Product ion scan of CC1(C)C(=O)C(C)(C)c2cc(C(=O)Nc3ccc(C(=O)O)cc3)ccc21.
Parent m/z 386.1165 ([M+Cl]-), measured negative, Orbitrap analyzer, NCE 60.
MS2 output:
-----
92.0500;12% = C6H6N-
162.0190;21% = C8H4NO3-
172.0889;10%
185.0966;10% = C13H13O-
187.1118;7% = C13H15O-
204.0781;9%
290.1173;23%
291.1252;38% = C19H17NO2-
306.1115;10% = C19H16NO3-
306.1488;16% = C20H20NO2-
320.0910;16% = C19H14NO4-
334.1071;27% = C20H16NO4-
335.1148;100% = C20H17NO4-
350.1380;17% = C21H20NO4-
-----
